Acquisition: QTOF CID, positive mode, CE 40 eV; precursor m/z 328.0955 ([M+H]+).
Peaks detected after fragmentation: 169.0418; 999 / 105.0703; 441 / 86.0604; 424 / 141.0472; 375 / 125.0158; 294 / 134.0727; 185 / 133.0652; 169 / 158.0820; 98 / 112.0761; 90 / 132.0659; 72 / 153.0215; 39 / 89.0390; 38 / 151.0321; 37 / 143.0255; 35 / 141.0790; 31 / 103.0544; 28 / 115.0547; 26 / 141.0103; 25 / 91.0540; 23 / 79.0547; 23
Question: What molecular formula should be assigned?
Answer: C15H18ClNO5
Question: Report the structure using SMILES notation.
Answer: Cc1ccc(Cl)c(OC(C)C(=O)N2CCOCC2C(=O)O)c1
